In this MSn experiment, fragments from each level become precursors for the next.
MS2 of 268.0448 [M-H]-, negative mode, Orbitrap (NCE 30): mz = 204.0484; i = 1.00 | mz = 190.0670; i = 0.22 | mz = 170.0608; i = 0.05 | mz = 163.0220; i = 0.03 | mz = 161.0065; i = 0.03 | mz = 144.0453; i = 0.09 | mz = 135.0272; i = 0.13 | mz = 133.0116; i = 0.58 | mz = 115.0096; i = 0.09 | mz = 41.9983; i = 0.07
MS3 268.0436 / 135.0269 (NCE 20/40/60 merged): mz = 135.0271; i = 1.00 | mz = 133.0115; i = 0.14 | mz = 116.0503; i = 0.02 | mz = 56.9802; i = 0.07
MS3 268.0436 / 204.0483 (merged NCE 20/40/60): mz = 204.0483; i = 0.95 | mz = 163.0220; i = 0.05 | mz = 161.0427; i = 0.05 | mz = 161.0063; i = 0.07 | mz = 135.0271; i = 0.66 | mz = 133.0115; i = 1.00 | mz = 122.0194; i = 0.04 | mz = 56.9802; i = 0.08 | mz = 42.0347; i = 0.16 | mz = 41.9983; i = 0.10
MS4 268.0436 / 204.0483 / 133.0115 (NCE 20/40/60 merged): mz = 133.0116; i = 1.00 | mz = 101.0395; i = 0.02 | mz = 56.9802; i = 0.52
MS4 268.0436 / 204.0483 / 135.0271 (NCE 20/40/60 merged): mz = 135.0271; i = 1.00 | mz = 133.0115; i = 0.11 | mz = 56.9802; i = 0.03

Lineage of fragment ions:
C12H11FNO3S-, minus C4H4FNO3 gives C8H7S-
C12H11FNO3S-, minus CHFO2 gives C11H10NOS-, minus C3H5NO gives C8H5S-
C12H11FNO3S-, minus CHFO2 gives C11H10NOS-, minus C3H3NO gives C8H7S-
{"formula": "C12H12FNO3S", "smiles": "c1(CC2SCC(C(=O)O)NC2=O)ccccc1F"}
